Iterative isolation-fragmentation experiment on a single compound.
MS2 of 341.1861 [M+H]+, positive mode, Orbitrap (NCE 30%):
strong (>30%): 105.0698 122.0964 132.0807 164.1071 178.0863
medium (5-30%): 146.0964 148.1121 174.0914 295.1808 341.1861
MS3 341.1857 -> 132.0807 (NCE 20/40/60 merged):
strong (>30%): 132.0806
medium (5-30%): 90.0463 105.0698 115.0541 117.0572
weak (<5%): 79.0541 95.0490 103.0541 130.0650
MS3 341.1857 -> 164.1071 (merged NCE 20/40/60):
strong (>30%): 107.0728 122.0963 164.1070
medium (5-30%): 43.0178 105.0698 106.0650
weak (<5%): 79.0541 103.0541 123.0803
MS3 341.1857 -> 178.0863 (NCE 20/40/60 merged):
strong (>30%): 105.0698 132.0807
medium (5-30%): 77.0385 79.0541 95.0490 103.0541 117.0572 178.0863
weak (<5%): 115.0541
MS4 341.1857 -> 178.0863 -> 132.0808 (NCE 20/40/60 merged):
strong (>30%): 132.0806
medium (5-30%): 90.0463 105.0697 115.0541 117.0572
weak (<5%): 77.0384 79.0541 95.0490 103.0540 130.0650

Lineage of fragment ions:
C20H25N2O3+ -(C11H15NO3)-> C9H10N+
C20H25N2O3+ -(C10H11NO2)-> C10H14NO+
C20H25N2O3+ -(C10H13NO)-> C10H12NO2+ -(CH2O2)-> C9H10N+
{"formula": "C20H24N2O3", "smiles": "c1ccccc1CCNC(CC(=O)Nc1cc(C)ccc1C)C(=O)O"}
